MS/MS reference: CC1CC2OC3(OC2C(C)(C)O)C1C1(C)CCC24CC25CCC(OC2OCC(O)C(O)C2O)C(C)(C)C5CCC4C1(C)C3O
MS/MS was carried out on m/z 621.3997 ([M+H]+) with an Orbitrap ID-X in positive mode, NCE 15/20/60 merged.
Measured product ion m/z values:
strong (>30%): 453.3359 [C30H45O3+] 435.3251 [C30H43O2+]
medium (5-30%): 585.3779 [C35H53O7+] 73.0281 [C3H5O2+] 107.0852 [C8H11+] 95.0852 [C7H11+] 57.0333 [C3H5O+]
